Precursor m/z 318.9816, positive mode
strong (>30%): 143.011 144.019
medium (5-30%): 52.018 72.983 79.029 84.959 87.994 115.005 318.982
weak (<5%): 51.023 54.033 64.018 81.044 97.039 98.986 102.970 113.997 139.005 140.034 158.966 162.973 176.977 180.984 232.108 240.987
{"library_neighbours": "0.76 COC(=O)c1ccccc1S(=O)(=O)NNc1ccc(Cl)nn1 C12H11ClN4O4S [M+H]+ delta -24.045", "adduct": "[M+H]+", "formula": "C10H8Cl2N4O2S", "precursor_ion": "C10H9Cl2N4O2S+", "fragments": "143.011 C4H4ClN4+; 115.005 C4H4ClN2+; 79.029 C4H3N2+", "rdbe": "8", "smiles": "S(=O)(=O)(NNc1ccc(Cl)nn1)c1ccc(Cl)cc1", "instrument": "Orbitrap ID-X", "collision_energy": "merged NCE 20/30/60"}
